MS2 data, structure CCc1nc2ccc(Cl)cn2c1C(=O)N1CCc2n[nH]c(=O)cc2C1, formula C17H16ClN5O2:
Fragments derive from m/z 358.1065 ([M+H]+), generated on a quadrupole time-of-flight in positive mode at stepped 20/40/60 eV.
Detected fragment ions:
less abundant [5-30%] | 111.995, 149.059, 166.029, 179.037 [C9H8ClN2+], 181.053 [C9H10ClN2+], 207.032 [C10H8ClN2O+]
abundant [>30%] | 150.066 [C7H8N3O+], 358.108 [C17H17ClN5O2+]
CCS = 186.3
